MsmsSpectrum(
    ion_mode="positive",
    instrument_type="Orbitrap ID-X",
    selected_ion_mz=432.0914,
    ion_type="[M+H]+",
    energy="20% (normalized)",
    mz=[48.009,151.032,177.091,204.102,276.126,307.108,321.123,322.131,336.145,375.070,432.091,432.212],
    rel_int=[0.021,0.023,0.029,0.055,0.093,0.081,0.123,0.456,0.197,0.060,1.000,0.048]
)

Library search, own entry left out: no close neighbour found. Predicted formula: C20H22BrN3O3. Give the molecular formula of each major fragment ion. 336.145 C20H20N2O3+, 322.131 C19H18N2O3+, 321.123 C19H17N2O3+, 307.108 C18H15N2O3+, 276.126 C18H16N2O+. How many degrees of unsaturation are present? 11. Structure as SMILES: CNC(=O)N1N=C(c2ccc(Br)cc2)c2cc(OC)c(OC)cc2CC1C.
